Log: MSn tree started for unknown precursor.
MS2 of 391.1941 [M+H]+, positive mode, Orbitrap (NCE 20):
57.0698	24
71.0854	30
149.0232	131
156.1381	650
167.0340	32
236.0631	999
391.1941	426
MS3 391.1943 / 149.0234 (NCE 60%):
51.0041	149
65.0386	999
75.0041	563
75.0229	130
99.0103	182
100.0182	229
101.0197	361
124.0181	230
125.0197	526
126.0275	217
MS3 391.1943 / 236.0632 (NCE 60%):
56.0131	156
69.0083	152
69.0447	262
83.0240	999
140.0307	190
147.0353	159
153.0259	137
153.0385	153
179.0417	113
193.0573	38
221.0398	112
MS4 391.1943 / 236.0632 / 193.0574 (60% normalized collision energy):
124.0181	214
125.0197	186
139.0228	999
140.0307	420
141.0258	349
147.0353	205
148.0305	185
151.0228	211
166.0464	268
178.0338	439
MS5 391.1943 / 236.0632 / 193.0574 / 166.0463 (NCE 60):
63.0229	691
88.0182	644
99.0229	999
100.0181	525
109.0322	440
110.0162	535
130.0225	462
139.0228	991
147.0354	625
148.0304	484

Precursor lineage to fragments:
C20H25F2N4O2+, minus C9H17NO gives C11H8F2N3O+, minus CHNO gives C10H7F2N2+, minus CHN gives C9H6F2N+
Write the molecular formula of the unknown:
C20H24F2N4O2
Resolved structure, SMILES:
n1c(-c2ccc(F)cc2F)cc(NC(=O)N2CCCC3(CCOCC3)C2)n1C
